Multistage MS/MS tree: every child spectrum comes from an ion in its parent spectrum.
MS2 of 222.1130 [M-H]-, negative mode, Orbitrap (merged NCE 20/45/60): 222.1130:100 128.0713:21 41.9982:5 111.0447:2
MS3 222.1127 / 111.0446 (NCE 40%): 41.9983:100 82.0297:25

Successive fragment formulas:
C12H16NO3-, minus C6H9NO gives C6H7O2-
Anyone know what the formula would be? C12H17NO3
2D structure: C1=CCC(C(=O)NC2CCC(C(=O)O)C2)C1
